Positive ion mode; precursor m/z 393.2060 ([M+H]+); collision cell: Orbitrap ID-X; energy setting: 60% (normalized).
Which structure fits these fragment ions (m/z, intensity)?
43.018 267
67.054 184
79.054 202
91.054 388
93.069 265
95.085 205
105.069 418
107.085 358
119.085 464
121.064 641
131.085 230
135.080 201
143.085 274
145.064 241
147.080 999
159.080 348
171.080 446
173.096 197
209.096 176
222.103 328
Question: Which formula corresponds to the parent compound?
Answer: C22H29FO5
Question: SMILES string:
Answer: CC1CC2C3CCC4=CC(=O)C=CC4(C)C3(F)C(O)CC2(C)C1(O)C(=O)CO
